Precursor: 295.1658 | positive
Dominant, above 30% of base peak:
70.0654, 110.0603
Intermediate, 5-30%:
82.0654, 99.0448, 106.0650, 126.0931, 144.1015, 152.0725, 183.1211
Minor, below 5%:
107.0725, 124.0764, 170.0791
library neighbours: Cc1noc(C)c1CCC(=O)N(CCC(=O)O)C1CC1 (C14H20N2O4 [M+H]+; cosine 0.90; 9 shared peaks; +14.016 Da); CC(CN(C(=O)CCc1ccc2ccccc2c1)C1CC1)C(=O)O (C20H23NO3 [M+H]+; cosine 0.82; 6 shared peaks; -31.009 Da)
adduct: [M+H]+
formula: C15H22N2O4
fragments: 126.0931 C7H12NO+; 110.0603 C6H8NO+; 70.0654 C4H8N+
smiles: Cc1noc(C)c1CCC(=O)N(CC(C)C(=O)O)C1CC1
instrument: Bruker timsTOF Pro 2
collision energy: 40 eV
ccs: 161.7
